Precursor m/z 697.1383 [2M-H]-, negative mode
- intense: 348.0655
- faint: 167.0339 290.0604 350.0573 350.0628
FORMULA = C17H16ClNO5
FRAGMENTS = 348.0655 C17H15ClNO5-
SMILES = c1cc(OC)cc(C(=O)N(CC(=O)O)Cc2ccc(Cl)cc2)c1O
INSTRUMENT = Bruker timsTOF Pro 2
COLLISION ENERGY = 20 eV
CCS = 255.2
